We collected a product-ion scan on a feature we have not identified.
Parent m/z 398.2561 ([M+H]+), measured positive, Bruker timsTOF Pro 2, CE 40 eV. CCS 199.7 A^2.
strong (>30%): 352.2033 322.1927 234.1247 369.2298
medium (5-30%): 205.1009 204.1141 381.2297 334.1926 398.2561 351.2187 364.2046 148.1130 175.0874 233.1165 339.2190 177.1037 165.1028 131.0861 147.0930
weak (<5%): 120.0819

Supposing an [M+H]+ ion, M works out to 398.2561 - 1.0073 = 397.2488 Da.
Within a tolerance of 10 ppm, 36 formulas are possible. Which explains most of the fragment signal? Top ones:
C19H32FN5O3 -0.2 ppm, 86%
C20H36N3O3P -1.5 ppm, 80%
C13H33FN9O2P +2.4 ppm, 81%
C22H31N5O2 +2.6 ppm, 93%
C17H32ClN9 +4.8 ppm, 84%
Given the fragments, C22H31N5O2 is the most plausible formula (+2.6 ppm; RDBE 10).
The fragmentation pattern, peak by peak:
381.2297 C22H29N4O2+, loss of ammonia (H3N)
369.2298 C21H29N4O2+, loss of CH3N
352.2033 C21H26N3O2+, loss of CH6N2
334.1926 C21H24N3O+, loss of CH8N2O
322.1927 C20H24N3O+, loss of C2H8N2O
234.1247 C12H16N3O2+, loss of C10H16N2
204.1141 C11H14N3O+, loss of C11H18N2O
Formula C22H31N5O2 - structure c12c(ncn1CC(=O)NCC(N)c1ccccc1CC)C1(CCOCC1)NCC2.
